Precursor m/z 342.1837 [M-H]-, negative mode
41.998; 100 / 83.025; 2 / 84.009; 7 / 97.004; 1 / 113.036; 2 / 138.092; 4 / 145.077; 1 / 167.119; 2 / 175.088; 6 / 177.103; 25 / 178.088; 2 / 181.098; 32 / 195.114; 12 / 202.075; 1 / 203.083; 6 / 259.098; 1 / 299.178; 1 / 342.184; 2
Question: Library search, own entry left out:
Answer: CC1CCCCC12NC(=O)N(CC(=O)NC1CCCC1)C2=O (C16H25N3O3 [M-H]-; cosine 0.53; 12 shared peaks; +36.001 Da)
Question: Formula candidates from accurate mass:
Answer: C19H25F4N (-3.9 ppm), C19H25N3O3 (+4.0 ppm), C17H27F2N3S (+4.7 ppm); 20 CHNOPSFCl formulas within 5 ppm
Question: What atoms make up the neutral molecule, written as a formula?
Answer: C19H25N3O3
Question: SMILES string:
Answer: Cc1ccc(CNC(=O)CN2C(=O)NC3(CCCCC3C)C2=O)cc1
Question: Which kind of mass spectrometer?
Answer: Orbitrap ID-X
Question: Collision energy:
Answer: NCE 60%
